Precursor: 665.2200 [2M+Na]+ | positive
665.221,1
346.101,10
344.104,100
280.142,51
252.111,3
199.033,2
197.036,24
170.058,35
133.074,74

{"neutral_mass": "321.1147", "formula": "C15H19N3O3S", "precursor_ion": "C30H38N6NaO6S2+", "groups": "phenol, aniline nitrogen, sulfonamide, benzene ring, imidazole", "smiles": "Oc1cccc2c1N(S(=O)(=O)c1cn(C(C)C)cn1)CCC2", "name": "1-{[1-(propan-2-yl)-1H-imidazol-4-yl]sulfonyl}-1,2,3,4-tetrahydroquinolin-8-ol", "instrument": "Bruker timsTOF Pro 2", "collision_energy": "20/40/60 eV combined", "ccs": "246.8"}
